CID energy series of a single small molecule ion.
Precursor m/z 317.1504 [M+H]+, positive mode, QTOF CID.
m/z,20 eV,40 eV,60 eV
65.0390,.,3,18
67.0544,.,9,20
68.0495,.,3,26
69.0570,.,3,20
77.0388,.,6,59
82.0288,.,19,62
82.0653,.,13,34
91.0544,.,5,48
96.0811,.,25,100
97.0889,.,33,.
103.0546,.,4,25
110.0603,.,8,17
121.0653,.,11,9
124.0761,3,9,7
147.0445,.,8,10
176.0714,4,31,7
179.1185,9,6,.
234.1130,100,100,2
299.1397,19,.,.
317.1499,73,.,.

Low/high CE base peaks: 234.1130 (C13H16NO3+) / 96.0811 (C6H10N+).
Q: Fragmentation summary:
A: 299.1397 C17H19N2O3+; 234.1130 C13H16NO3+; 176.0714 C10H10NO2+; 147.0445 C9H7O2+; 121.0653 C8H9O+; 110.0603 C6H8NO+; 103.0546 C8H7+; 97.0889 C6H11N+
Q: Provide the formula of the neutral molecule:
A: C17H20N2O4
Q: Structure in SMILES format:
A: n1oc(C2CCCN2CCOc2cccc(C(=O)O)c2)cc1C
Q: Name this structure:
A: 3-{2-[2-(3-methyl-1,2-oxazol-5-yl)pyrrolidin-1-yl]ethoxy}benzoic acid
